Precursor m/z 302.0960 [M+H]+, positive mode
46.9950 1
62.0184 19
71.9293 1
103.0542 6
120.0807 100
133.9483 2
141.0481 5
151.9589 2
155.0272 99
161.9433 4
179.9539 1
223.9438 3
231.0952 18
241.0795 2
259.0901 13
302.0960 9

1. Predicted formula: C15H15N3O2S
2. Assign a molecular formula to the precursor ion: C15H16N3O2S+
3. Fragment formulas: 231.0952 C13H15N2S+, 155.0272 C6H7N2OS+, 120.0807 C8H10N+
4. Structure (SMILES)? Cc1nc(N2C(=O)NC(C)(c3ccccc3)C2=O)sc1C
5. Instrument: Orbitrap ID-X
6. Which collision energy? NCE 30%
